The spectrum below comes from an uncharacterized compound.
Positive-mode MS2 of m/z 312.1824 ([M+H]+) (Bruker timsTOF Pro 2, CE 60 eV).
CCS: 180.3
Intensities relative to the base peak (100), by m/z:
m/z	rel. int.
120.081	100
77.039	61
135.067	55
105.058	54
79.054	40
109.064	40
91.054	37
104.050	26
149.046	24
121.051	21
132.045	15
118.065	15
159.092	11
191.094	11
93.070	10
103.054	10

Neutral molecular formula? C17H21N5O
Connectivity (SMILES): CN(C)c1cccc(C(=O)Nc2cncnc2N2CCCC2)c1
Which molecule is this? 3-(dimethylamino)-N-[4-(pyrrolidin-1-yl)pyrimidin-5-yl]benzamide
